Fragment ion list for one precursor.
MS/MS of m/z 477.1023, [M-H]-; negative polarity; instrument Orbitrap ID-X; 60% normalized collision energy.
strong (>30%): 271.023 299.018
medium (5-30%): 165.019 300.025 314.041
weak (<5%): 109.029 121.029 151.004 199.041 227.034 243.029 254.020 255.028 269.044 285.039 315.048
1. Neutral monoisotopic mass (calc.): 478.1111
2. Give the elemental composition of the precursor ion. C22H21O12-
3. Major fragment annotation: 314.041 C16H10O7-; 299.018 C15H7O7-; 271.023 C14H7O6-
4. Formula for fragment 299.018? C15H7O7-
5. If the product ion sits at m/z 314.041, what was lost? C6H11O5
6. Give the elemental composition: C22H22O12
7. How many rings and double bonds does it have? 12
8. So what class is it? Phenylpropanoids and polyketides > Flavonoids > Flavonoid glycosides
9. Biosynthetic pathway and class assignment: Shikimates and Phenylpropanoids; Flavonoids
10. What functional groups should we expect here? phenol; alcohol; methoxy; glycoside; benzene ring
11. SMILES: COc1cc(O)c2c(=O)c(OC3OC(CO)C(O)C(O)C3O)c(-c3ccc(O)c(O)c3)oc2c1
12. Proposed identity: Rhamnetin 3-O-
13. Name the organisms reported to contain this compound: Oxytropis strobilacea, Oxytropis racemosa
